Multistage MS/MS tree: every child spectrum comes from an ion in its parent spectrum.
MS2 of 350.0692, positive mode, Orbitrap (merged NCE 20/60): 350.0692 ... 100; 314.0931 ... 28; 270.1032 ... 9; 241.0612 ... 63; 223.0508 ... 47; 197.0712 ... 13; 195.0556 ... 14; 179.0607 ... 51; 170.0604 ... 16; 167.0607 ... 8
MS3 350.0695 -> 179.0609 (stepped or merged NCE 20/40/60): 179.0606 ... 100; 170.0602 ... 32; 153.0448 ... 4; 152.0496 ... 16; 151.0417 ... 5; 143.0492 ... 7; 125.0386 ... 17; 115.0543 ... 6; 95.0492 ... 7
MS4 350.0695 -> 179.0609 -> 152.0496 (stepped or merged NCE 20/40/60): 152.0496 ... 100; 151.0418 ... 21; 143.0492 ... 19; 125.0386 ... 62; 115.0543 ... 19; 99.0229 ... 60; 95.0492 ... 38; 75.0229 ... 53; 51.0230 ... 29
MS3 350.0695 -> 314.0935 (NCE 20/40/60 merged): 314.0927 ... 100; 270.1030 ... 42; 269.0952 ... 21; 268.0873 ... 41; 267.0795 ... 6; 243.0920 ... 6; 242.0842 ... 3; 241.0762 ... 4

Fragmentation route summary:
C19H13ClN3O2+ -(C7H6ClNO2)-> C12H7N2+ -(CHN)-> C11H6N+
C19H13ClN3O2+ -(ClH)-> C19H12N3O2+
adduct: [M+H]+
formula: C19H12ClN3O2
smiles: O=C(O)c1ccc2c(c1)nc(Nc1cccc(Cl)c1)c1ccncc12
name: Silmitasertib
